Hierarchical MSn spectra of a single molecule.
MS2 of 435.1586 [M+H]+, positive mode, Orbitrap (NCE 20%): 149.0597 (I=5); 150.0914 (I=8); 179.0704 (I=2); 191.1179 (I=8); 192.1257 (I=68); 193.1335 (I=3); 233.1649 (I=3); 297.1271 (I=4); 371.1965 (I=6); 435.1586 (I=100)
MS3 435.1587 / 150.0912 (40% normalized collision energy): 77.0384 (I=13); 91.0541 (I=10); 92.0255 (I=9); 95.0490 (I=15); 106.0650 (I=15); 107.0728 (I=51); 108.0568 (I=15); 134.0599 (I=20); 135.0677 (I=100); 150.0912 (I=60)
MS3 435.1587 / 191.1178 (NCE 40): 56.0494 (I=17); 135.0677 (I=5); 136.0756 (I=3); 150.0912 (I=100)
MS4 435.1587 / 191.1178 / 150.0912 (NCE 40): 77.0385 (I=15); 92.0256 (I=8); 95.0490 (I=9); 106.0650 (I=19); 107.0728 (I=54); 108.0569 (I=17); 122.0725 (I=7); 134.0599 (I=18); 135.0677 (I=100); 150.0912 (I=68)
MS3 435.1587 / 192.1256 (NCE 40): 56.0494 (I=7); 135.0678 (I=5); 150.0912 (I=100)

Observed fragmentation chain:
C21H27N2O6S+, minus C12H15NO5S gives C9H12NO+
C21H27N2O6S+, minus C10H12O5S gives C11H15N2O+, minus C2H3N gives C9H12NO+
C21H27N2O6S+, minus C10H11O5S gives C11H16N2O+
FORMULA: C21H26N2O6S
SMILES: C1CN(S(=O)(=O)CCCOc2ccc3c(c2)OCO3)CCN1c1cccc(OC)c1
